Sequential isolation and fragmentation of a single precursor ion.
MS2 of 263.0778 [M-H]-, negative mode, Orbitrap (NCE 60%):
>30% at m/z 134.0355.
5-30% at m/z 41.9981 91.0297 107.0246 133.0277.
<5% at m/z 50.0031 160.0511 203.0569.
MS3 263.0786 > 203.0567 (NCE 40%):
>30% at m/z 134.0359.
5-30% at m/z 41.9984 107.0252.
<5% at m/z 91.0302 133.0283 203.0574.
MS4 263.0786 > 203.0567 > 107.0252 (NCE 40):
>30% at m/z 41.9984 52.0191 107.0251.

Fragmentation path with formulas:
C11H11N4O4- -(C2H4O2)-> C9H7N4O2-
Formula	C11H12N4O4
Name	methyl (2S)-2-({2-oxo-1H,2H,3H-imidazo[4,5-b]pyridin-5-yl}formamido)propanoate
Smiles	COC(=O)C(C)NC(=O)c1ccc2[nH]c(=O)[nH]c2n1
